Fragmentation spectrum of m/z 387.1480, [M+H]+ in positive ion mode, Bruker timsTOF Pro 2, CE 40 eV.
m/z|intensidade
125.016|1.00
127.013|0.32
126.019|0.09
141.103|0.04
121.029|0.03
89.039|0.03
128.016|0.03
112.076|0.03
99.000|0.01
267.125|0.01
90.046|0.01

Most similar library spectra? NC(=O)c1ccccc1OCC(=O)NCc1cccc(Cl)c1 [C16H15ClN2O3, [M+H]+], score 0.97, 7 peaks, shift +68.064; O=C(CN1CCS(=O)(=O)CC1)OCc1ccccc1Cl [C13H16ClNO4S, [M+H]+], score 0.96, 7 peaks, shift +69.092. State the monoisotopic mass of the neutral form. 386.1397. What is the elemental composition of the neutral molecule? C21H23ClN2O3. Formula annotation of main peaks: 141.103 C7H13N2O+; 125.016 C7H6Cl+; 121.029 C7H5O2+; 112.076 C6H10NO+; 89.039 C7H5+. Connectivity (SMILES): O=C(c1ccccc1OCc1ccc(Cl)cc1)N1CC2OCCN(C)C2C1.
